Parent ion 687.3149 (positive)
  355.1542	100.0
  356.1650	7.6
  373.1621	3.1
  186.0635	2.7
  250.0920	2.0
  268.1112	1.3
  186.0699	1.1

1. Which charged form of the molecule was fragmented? [2M+Na]+
2. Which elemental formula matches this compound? C20H20N4O
3. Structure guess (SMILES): Cc1c(C(=O)N2Cc3ccccc3CC2C)cnn1-c1ccccn1
4. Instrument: Bruker timsTOF Pro 2
5. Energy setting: 60 eV
6. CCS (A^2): 267.1
